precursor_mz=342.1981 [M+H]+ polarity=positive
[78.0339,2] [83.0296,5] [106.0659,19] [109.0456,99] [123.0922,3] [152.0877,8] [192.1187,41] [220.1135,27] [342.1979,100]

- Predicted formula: C20H24FN3O
- The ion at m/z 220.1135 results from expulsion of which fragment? C7H10N2
- Sum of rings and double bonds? 10
- Title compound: 1-[(3-fluorophenyl)methyl]-N-[1-(pyridin-2-yl)ethyl]piperidine-3-carboxamide
- Molecular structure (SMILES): CC(NC(=O)C1CCCN(Cc2cccc(F)c2)C1)c1ccccn1
- Instrument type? Bruker timsTOF Pro 2
- Collision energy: 20/40/60 eV combined
- Collision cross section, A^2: 185.6
